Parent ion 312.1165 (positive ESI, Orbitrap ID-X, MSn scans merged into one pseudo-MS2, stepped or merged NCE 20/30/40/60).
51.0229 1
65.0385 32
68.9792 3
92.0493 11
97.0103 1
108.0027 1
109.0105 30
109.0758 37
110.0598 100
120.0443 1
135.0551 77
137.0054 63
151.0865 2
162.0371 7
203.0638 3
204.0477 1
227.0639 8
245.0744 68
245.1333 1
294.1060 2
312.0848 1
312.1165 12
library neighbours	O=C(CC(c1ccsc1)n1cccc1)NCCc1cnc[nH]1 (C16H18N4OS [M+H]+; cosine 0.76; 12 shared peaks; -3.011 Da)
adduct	[M+H]+
formula	C17H17N3OS
precursor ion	C17H18N3OS+
fragments	245.0744 C13H13N2OS+; 227.0639 C13H11N2S+; 137.0054 C7H5OS+; 135.0551 C7H7N2O+; 109.0758 C6H9N2+; 109.0105 C6H5S+; 92.0493 C6H6N+; 65.0385 C5H5+
smiles	O=C(CC(c1ccsc1)n1cccc1)NCc1ccccn1
name	EiM08-39258
